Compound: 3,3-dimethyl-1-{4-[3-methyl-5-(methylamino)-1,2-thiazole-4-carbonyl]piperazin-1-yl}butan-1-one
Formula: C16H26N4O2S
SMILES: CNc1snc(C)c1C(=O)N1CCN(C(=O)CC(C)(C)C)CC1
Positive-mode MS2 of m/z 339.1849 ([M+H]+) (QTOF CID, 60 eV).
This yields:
strong (>30%): 86.006 114.001 155.028 [C6H7N2OS+]
medium (5-30%): 74.006 82.029 [C4H4NO+] 84.975 87.092 [C4H11N2+] 100.022 [C4H6NS+] 128.017 [C5H6NOS+]
weak (<5%): 127.034 [C5H7N2S+] 140.004 [C5H4N2OS+]
CCS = 178.9
